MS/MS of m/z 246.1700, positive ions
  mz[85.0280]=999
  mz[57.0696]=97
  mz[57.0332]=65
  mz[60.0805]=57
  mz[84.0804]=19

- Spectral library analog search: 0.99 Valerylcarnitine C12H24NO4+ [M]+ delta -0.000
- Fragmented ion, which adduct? [M]+
- What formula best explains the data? C12H24NO4+
- Exercise: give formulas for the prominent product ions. 85.0280 C4H5O2+; 57.0696 C4H9+; 57.0332 C3H5O+
- Can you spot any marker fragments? 85.0280 = acylcarnitine marker; 60.0805 = protonated trimethylamine; 57.0696 = butyl cation
- Title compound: isovaleryl-l-carnitine
- SMILES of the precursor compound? CC(C)CC(=O)OC(CC(=O)O)C[N+](C)(C)C
- Organisms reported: Panax ginseng
- MS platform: Orbitrap ID-X
- CE: NCE 60
